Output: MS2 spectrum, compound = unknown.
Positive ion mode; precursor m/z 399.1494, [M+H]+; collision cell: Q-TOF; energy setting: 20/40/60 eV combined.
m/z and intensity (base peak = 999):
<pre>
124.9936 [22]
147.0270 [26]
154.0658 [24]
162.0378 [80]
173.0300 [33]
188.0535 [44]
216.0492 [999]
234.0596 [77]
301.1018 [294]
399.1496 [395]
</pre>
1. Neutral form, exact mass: 398.1413
2. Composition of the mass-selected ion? C20H23N4O3S+
3. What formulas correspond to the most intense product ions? 301.1018 C16H17N2O2S+, 216.0492 C12H10NOS+, 188.0535 C11H10NS+
4. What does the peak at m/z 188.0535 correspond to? C11H10NS+
5. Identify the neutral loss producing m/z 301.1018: C4H6N2O
6. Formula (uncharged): C20H22N4O3S
7. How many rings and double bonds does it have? 12
8. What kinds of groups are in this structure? amide, alcohol, benzene ring, pyrrolidine, thiazole
9. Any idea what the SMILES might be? CCc1nnc(C2CC(O)CN2C(=O)c2csc(CCc3ccccc3)n2)o1
